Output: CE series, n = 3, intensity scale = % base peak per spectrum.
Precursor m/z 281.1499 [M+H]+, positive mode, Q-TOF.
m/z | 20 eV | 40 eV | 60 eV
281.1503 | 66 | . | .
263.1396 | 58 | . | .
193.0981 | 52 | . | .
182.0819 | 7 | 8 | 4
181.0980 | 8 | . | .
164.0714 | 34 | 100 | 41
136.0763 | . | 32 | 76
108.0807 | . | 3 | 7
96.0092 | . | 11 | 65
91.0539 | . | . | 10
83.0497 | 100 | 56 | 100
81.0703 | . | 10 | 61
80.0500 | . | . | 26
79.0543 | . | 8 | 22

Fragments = 263.1396 C14H19N2O3+, 193.0981 C10H13N2O2+, 164.0714 C9H10NO2+, 136.0763 C8H10NO+, 96.0092 C4H2NO2+, 83.0497 C5H7O+, 80.0500 C5H6N+
Formula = C14H20N2O4
Smiles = O=C(NCC1(O)CCOC1)c1coc(C2CCCC2)n1
